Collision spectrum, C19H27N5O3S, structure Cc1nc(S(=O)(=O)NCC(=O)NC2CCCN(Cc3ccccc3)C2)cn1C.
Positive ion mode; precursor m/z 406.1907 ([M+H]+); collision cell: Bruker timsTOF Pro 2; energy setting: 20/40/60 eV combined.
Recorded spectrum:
dominant (above 30% of base peak): 91.0543 [C7H7+], 174.1284 [C12H16N+], 406.1911 [C19H28N5O3S+]
intermediate (5-30%): 159.0230
minor (below 5%): 139.0872 [C7H11N2O+]
Ion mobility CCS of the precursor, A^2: 194.2
